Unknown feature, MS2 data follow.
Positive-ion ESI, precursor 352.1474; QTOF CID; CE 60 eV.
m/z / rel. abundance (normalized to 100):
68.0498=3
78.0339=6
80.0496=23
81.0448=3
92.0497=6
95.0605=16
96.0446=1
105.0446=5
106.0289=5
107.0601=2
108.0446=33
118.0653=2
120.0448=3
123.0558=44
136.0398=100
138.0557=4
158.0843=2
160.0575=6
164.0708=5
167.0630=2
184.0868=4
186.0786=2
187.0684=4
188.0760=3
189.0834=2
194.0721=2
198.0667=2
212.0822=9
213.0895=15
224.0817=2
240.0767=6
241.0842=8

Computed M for [M+H]+: 352.1474 - 1.0073 = 351.1401
We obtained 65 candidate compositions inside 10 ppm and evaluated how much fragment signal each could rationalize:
C10H19F2N9OS 0.0 ppm, 100%
C17H19F2N3O3 +1.9 ppm, 98%
C13H18FN9S +3.2 ppm, 100%
C20H18FN3O2 +5.2 ppm, 100%
While C17H19F2N3O3 and C13H18FN9S explain an equal share of the peaks, the assignment goes to C17H19F2N3O3 (+1.9 ppm, RDBE 9).
Peak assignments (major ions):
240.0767 C13H10N3O2+, loss of C4H10F2O
212.0822 C12H10N3O+, loss of C5H10F2O2
136.0398 C7H6NO2+, loss of C10H14F2N2O
123.0558 C6H7N2O+, loss of C11H13F2NO2
108.0446 C6H6NO+, loss of C11H14F2N2O2
95.0605 C5H7N2+, loss of C12H13F2NO3
92.0497 C6H6N+, loss of C11H14F2N2O3
80.0496 C5H6N+, loss of C12H14F2N2O3
78.0339 C5H4N+, loss of C12H16F2N2O3
These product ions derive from CCOc1nc(C)ccc1C(=O)NCc1ccnc(OCC(F)F)c1, molecular formula C17H19F2N3O3.
